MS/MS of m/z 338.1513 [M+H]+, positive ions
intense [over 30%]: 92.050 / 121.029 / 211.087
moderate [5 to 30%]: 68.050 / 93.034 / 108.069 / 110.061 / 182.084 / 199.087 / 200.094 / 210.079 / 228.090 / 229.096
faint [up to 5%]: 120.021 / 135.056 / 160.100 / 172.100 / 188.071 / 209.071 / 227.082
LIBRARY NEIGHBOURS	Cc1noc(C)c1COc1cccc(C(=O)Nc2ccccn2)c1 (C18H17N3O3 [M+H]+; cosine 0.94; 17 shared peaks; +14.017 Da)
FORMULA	C19H19N3O3
SMILES	C(Oc1cccc(C(=O)Nc2ccc(C)cn2)c1)c1c(C)noc1C
INSTRUMENT	Bruker timsTOF Pro 2
COLLISION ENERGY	40 eV
CCS	175.1
